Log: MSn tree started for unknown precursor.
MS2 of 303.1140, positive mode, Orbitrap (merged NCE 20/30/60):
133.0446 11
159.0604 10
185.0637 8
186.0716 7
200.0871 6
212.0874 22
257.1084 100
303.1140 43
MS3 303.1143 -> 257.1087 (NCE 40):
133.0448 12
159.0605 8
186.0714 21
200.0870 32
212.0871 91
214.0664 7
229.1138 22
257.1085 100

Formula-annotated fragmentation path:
C16H16FN2O3+ -(CH2O2)-> C15H14FN2O+
What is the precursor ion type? [M+H]+. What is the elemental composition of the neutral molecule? C16H15FN2O3. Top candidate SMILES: O=C(NCCCc1cccc(F)c1)c1ccnc(C(=O)O)c1.
